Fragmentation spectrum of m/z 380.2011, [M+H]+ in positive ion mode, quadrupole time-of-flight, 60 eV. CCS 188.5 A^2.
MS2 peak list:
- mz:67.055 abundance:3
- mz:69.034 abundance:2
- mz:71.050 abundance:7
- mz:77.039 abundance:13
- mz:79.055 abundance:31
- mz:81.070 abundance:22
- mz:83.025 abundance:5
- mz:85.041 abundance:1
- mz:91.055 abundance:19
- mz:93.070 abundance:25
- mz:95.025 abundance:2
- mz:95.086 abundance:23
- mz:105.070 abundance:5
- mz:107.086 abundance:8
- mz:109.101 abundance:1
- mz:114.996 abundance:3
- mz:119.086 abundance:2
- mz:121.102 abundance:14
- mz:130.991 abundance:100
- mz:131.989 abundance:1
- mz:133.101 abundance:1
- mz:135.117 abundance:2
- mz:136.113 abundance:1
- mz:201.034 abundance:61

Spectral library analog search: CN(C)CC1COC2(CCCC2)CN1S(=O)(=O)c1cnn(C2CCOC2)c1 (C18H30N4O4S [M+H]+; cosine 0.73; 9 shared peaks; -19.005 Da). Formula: C19H29N3O3S. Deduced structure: C1(CC2CC3CCC2C3)CCCN1S(=O)(=O)c1cnn(C2CCOC2)c1.
